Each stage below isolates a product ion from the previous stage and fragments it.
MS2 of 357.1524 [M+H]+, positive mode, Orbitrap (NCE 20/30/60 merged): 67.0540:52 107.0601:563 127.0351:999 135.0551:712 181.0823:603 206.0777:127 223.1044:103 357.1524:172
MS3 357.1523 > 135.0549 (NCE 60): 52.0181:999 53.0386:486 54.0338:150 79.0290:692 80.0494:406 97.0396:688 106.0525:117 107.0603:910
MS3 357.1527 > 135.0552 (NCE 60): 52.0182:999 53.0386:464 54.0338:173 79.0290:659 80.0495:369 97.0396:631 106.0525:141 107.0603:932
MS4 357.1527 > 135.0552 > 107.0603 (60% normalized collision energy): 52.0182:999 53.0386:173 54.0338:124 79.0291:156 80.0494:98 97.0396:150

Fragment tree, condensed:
C19H19F2N4O+ -(C12H12F2N2)-> C7H7N2O+ -(CO)-> C6H7N2+
1. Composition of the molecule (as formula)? C19H18F2N4O
2. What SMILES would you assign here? Fc1ccc(C2(c3noc(CCc4cnccn4)n3)CCCC2)c(F)c1
